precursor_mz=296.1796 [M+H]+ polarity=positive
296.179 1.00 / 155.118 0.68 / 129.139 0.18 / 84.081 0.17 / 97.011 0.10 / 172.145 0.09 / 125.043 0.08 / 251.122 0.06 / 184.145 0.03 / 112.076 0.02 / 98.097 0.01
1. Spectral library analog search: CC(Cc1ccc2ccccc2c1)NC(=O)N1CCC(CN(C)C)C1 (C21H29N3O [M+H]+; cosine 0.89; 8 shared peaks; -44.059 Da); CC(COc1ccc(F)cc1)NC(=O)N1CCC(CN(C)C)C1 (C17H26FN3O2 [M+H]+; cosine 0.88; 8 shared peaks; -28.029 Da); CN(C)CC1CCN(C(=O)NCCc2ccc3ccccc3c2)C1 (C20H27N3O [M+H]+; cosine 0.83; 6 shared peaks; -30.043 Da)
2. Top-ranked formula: C15H25N3OS
3. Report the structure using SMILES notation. CC(CNC(=O)N1CCC(CN(C)C)C1)c1cccs1
4. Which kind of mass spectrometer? Bruker timsTOF Pro 2
5. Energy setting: 20/40/60 eV combined
6. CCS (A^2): 164.7
